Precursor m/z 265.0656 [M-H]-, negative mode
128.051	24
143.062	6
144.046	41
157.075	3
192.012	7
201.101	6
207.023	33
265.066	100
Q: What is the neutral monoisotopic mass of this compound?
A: 266.0725
Q: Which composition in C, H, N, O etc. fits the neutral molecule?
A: C12H14N2O3S
Q: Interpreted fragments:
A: 207.023 C9H7N2O2S-; 192.012 C9H6NO2S-; 128.051 C9H6N-
Q: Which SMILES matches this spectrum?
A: CC(O)CNS(=O)(=O)c1cccc2ccncc12
Q: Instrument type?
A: Bruker timsTOF Pro 2
Q: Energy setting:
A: 20 eV
Q: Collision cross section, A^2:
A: 156.6
